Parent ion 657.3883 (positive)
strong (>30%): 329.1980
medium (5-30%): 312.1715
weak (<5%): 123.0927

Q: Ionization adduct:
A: [2M+H]+
Q: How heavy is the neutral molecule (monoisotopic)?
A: 328.1899
Q: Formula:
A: C18H24N4O2
Q: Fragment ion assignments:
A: 329.1980 C18H25N4O2+; 312.1715 C18H22N3O2+; 123.0927 C7H11N2+
Q: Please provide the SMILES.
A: n1c(C)c(CNC(=O)C2(N)CCc3c(OC)cccc32)c(C)n1C
Q: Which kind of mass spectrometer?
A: Bruker timsTOF Pro 2
Q: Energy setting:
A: 20 eV
Q: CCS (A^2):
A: 251.6
